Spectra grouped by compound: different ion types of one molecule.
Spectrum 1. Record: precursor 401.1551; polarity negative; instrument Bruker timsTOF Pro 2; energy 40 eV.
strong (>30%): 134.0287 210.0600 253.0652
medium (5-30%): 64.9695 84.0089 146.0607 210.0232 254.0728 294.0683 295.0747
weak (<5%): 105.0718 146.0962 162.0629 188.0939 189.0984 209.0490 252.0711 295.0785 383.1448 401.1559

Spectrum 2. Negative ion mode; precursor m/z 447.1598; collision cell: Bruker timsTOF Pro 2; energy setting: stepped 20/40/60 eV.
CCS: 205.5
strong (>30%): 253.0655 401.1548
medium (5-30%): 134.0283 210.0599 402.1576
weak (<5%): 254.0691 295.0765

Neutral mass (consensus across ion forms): 402.1624 from 401.1551 as [M-H]-; 402.1616 from 447.1598 as [M+HCOO]-
Formula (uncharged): C21H26N2O4S. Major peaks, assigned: from the [M+HCOO]- precursor, 401.1548 C21H25N2O4S-; 253.0655 C11H13N2O3S-; 210.0599 C10H12NO2S-; 134.0283 C4H8NO2S-. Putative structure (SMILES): O=S(=O)(NCC1CC1)c1cccc(C(=O)NC(CO)Cc2ccccc2C)c1.
